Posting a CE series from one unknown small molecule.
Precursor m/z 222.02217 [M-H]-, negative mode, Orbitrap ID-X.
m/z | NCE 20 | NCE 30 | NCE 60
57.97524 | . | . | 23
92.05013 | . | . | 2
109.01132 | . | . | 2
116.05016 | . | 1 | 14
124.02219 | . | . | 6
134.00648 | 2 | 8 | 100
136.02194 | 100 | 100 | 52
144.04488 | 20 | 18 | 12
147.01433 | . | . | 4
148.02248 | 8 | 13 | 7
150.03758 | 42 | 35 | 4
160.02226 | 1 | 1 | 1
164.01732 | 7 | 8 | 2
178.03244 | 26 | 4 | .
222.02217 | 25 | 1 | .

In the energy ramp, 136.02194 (C7H6NS-) starts as the base peak and 134.00648 (C7H4NS-) ends as it.
FORMULA: C10H9NO3S
SMILES: O=C(O)CN1C(=O)CSc2ccccc21
